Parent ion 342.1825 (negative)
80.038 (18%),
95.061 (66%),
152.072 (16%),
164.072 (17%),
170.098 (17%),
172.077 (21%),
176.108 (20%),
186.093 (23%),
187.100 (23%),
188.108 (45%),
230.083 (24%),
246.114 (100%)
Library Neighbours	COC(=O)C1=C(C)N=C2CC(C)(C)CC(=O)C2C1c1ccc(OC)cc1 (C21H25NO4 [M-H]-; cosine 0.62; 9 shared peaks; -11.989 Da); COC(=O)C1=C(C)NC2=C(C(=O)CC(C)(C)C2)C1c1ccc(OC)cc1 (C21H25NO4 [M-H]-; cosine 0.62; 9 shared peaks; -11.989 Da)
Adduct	[M-H]-
Formula	C19H25N3O3
Precursor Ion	C19H24N3O3-
Smiles	C1C(=O)C2=C(CC1(C)C)NC(C)=C(C(=O)OC)C2c1cnn(C)c1C
Instrument	Orbitrap ID-X
Collision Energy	NCE 60
